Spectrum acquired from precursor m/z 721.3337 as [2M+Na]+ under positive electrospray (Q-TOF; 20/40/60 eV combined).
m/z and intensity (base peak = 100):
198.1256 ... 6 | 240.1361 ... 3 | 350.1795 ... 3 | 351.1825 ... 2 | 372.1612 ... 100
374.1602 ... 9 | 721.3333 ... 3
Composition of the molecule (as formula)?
C19H27NO3S
What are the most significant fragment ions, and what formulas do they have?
372.1612 C19H27NNaO3S+; 198.1256 C12H17NNa+
Any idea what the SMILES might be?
C(C(=O)N1CCCC(c2ccccc2)CC1)S(=O)(=O)C1CCCC1
